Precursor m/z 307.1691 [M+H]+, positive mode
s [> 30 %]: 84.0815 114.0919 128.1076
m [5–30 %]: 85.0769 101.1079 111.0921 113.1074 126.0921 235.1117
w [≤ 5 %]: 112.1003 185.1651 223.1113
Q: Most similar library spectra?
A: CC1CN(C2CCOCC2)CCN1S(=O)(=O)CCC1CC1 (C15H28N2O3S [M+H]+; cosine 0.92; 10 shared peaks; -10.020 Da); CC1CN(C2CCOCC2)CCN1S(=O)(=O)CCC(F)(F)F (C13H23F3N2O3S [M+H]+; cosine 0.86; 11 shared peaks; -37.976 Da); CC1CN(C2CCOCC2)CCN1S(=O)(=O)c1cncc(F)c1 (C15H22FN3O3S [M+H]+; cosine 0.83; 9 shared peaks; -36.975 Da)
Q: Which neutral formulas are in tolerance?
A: C12H24FN4O2P (-0.9 ppm), C13H26N2O4S (+1.6 ppm), C19H21F3 (+7.5 ppm), C9H19F5N6 (+8.8 ppm); 24 CHNOPSFCl formulas within 10 ppm
Q: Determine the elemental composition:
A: C13H26N2O4S
Q: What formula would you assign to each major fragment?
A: 235.1117 C9H19N2O3S+, 128.1076 C7H14NO+, 126.0921 C7H12NO+, 114.0919 C6H12NO+, 84.0815 C5H10N+
Q: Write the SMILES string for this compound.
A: COCCS(=O)(=O)N1CCN(C2CCOCC2)CC1C
Q: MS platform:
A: Bruker timsTOF Pro 2
Q: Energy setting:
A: 40 eV
Q: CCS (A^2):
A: 169.8
